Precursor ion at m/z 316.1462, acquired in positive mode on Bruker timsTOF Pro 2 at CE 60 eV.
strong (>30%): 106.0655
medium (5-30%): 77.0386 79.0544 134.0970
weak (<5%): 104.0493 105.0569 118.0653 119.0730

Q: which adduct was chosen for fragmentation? [M+H]+. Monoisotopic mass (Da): 315.1383. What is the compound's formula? C17H18FN3O2. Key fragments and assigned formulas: 134.0970 C9H12N+, 118.0653 C8H8N+, 106.0655 C7H8N+, 105.0569 C7H7N+, 104.0493 C7H6N+, 79.0544 C6H7+, 77.0386 C6H5+. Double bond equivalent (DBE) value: 10. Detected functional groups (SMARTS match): amide, aniline nitrogen, benzene ring, aryl fluoride. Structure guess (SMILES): CCN(CC(=O)Nc1ccc(F)c(C(N)=O)c1)c1ccccc1.
